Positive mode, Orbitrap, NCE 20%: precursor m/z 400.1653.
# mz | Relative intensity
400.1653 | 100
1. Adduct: [M+H]+
2. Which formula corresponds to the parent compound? C24H21N3O3
